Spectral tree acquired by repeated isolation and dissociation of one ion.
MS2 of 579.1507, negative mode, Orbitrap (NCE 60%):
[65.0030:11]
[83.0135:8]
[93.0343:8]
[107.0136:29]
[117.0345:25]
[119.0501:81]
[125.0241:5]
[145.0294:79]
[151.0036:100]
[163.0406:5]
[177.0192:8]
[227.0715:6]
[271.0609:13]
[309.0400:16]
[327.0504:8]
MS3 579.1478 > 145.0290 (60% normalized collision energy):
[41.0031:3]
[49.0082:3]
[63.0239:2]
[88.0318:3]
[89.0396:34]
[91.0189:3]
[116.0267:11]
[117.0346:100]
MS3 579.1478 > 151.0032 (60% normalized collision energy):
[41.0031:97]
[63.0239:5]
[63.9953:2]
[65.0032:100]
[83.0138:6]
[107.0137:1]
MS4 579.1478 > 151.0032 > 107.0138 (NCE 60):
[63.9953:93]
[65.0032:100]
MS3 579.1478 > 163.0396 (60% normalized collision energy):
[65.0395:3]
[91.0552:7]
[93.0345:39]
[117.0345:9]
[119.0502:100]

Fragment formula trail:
C30H27O12- -(C21H22O10)-> C9H5O2-
C30H27O12- -(C23H24O8)-> C7H3O4- -(CO2)-> C6H3O2-
C30H27O12- -(C21H20O9)-> C9H7O3-
Ionization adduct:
[M-H]-
Molecular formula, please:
C30H28O12
Identify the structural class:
Flavonoid glycosides
Molecular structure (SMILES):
O=C(C=Cc1ccc(O)cc1)OC1C(O)C(CO)OC(Oc2cc(O)c3c(c2)OC(c2ccc(O)cc2)CC3=O)C1O
Best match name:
7-[3-O-(4-Hydroxycinnamoyl)-beta-D-glucopyranosyloxy]-4',5-dihydroxyflavanone
Which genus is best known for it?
Mabea
